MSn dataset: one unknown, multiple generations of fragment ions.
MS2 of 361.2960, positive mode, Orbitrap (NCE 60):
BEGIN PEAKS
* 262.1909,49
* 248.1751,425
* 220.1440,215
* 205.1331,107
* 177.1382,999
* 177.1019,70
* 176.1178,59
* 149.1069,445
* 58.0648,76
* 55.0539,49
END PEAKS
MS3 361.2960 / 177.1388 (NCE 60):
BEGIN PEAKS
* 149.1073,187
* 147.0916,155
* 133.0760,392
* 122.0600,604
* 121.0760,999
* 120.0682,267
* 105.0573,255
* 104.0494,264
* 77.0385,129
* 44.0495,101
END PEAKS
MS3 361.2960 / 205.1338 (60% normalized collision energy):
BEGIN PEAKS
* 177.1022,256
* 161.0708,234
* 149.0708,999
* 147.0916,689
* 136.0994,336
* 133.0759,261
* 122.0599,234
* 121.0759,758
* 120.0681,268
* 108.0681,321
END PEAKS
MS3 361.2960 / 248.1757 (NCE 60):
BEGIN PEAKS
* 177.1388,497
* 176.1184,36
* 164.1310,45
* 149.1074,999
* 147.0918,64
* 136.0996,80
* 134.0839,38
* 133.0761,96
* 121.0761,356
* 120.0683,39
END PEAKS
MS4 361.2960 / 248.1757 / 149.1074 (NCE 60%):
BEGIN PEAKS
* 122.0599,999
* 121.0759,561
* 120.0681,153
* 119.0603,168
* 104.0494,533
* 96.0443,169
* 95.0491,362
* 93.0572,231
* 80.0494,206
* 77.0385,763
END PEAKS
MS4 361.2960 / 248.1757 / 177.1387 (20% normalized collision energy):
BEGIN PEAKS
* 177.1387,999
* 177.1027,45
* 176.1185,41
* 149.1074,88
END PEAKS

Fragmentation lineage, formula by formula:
C21H37N4O+, minus C10H20N2O gives C11H17N2+
C21H37N4O+, minus C9H20N2 gives C12H17N2O+
C21H37N4O+, minus C7H15N gives C14H22N3O+, minus C5H9NO gives C9H13N2+
C21H37N4O+, minus C7H15N gives C14H22N3O+, minus C3H5NO gives C11H17N2+
Which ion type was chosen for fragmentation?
[M+H]+
Formula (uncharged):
C21H36N4O
Structure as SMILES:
O=C(CCc1ccnc(N(CC)CC)c1)NCCN(C)C1CCCCC1
